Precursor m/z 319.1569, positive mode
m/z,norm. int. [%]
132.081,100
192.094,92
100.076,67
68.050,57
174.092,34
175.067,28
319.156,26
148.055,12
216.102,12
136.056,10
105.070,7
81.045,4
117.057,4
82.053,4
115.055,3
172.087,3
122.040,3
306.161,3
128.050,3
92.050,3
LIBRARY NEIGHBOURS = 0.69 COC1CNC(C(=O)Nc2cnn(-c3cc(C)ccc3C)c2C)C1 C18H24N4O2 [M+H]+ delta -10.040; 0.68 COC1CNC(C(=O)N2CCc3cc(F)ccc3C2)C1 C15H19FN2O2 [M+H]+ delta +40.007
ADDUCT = [M+H]+
NEUTRAL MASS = 318.1492
CANDIDATE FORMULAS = C16H19FN4O2 (+1.3 ppm), C15H23FO6 (+5.5 ppm), C9H24FN4O5P (+8.8 ppm); 38 CHNOPSFCl formulas within 10 ppm
FORMULA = C16H19FN4O2
FRAGMENTS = 192.094 C10H11FN3+, 175.067 C10H8FN2+, 100.076 C5H10NO+, 81.045 C4H5N2+, 68.050 C4H6N+
GROUPS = amide; methoxy; secondary amine; benzene ring; pyrrolidine; pyrazole; aryl fluoride
SMILES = COC1CNC(C(=O)Nc2cnn(-c3ccccc3F)c2C)C1
INSTRUMENT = Bruker timsTOF Pro 2
COLLISION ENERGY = 20/40/60 eV combined
CCS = 175.9
